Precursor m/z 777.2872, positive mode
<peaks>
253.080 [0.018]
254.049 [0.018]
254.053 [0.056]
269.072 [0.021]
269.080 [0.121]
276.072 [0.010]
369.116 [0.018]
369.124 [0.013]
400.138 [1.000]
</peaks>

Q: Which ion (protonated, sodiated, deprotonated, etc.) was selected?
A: [2M+Na]+
Q: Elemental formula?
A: C20H19N5O3
Q: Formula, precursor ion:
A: C40H38N10NaO6+
Q: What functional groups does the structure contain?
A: amide; methoxy; benzene ring; pyridine; imidazole; pyrazole
Q: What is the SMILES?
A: COc1ccc(NC(=O)c2cnn(C)c2)cc1OCc1cn2ccccc2n1
Q: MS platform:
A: Bruker timsTOF Pro 2
Q: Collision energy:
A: 60 eV
Q: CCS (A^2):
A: 274.0
